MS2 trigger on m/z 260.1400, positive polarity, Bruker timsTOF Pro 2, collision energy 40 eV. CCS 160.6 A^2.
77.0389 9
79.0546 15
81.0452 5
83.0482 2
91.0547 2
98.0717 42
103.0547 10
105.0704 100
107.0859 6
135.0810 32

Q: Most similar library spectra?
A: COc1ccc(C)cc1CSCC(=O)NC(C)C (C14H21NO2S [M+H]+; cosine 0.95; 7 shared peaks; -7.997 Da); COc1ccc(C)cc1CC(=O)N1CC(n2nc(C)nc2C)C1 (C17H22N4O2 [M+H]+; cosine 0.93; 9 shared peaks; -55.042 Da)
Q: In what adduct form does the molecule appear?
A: [M+H]+
Q: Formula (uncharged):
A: C14H17N3O2
Q: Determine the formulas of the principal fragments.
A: 135.0810 C9H11O+, 105.0704 C8H9+, 103.0547 C8H7+, 98.0717 C4H8N3+, 79.0546 C6H7+
Q: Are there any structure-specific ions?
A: 91.0547 = benzyl/tropylium; 77.0389 = phenyl
Q: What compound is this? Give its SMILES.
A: COc1ccc(C)cc1CC(=O)Nc1ccn(C)n1
